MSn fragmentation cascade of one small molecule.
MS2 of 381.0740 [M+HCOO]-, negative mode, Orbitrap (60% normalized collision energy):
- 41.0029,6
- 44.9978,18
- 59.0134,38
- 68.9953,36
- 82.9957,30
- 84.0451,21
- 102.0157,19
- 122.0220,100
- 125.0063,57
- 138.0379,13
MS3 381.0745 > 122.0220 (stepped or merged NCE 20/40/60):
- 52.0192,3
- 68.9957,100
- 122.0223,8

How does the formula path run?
C14H16F3N2O5S- -(C10H13NO5S)-> C4H3F3N-
1. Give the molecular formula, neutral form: C13H15F3N2O3S
2. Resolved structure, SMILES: O=C(CC(=O)N1CCOC(c2cccs2)C1)NCC(F)(F)F
